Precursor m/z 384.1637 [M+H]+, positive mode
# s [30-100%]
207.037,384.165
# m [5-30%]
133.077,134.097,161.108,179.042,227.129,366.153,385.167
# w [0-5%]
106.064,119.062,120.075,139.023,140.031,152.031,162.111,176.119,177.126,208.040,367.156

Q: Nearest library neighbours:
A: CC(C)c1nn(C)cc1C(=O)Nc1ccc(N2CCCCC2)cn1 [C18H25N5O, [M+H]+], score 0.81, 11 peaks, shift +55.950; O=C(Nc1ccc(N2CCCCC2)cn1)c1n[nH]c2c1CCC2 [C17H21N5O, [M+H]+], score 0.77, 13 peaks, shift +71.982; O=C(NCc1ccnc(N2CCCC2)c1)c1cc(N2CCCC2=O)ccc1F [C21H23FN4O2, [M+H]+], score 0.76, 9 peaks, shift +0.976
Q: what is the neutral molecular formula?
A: C20H19F2N5O
Q: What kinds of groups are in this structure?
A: amide; benzene ring; pyridine; piperidine; pyrazole; aryl fluoride
Q: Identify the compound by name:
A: 1-(2,6-difluorophenyl)-N-[5-(piperidin-1-yl)pyridin-2-yl]-1H-pyrazole-3-carboxamide
Q: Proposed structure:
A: c1cc(C(=O)Nc2ccc(N3CCCCC3)cn2)nn1-c1c(F)cccc1F
Q: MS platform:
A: Bruker timsTOF Pro 2
Q: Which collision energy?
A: stepped 20/40/60 eV
Q: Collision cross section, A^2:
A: 197.7
